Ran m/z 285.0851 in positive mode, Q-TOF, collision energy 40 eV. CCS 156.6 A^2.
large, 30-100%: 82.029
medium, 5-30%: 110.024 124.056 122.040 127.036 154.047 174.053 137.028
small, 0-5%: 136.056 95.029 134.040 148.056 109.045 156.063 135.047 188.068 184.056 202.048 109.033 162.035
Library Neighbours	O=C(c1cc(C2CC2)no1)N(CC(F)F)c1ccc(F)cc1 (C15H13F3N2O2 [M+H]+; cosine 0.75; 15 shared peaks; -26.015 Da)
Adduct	[M+H]+
Neutral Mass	284.0773
Formula	C13H11F3N2O2
Fragments	174.053 C8H7F3N+; 154.047 C8H6F2N+; 124.056 C7H7FN+; 122.040 C7H5FN+; 110.024 C5H4NO2+
Groups	amide, benzene ring, aryl fluoride
Smiles	Cc1cc(C(=O)N(CC(F)F)c2ccc(F)cc2)on1
Name	N-(2,2-difluoroethyl)-N-(4-fluorophenyl)-3-methyl-1,2-oxazole-5-carboxamide
